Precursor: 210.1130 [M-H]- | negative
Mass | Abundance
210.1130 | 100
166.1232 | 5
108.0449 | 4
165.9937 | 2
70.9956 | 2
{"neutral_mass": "211.1208", "formula": "C11H17NO3", "fragments": "166.1232 C10H16NO-; 108.0449 C6H6NO-", "smiles": "O=C(O)C1CC(=O)N(C2CCCCC2)C1", "instrument": "Orbitrap ID-X", "collision_energy": "NCE 20"}
